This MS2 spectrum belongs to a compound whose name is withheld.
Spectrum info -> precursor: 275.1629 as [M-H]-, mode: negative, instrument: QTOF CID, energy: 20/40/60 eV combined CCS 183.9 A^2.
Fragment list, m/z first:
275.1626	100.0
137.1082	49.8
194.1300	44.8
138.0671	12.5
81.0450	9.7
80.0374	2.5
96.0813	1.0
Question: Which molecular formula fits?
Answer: C13H20N6O
Question: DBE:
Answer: 7
Question: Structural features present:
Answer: amide; pyrazole
Question: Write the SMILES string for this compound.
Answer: Cc1nn(C(C)(C)C)cc1C(=O)N(C)Cc1nnc[nH]1
